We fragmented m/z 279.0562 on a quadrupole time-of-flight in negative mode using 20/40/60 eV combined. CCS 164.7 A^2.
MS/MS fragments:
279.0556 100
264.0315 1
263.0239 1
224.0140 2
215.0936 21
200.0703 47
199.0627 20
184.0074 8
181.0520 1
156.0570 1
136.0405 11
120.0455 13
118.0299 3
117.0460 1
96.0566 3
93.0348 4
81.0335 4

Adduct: [M-H]-
Formula: C11H12N4O3S
Smiles: Cn1ccc(NS(=O)(=O)c2ccc(C(N)=O)cc2)n1
